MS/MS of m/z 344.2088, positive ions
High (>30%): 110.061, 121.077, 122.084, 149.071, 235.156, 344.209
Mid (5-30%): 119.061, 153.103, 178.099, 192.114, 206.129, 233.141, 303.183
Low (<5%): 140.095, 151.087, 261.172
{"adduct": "[M+H]+", "formula": "C18H25N5O2", "smiles": "Cc1noc(C)c1CN1CCN(C(=O)C2CCCc3nccn32)CC1", "instrument": "Bruker timsTOF Pro 2", "collision_energy": "40 eV", "ccs": "191.3"}
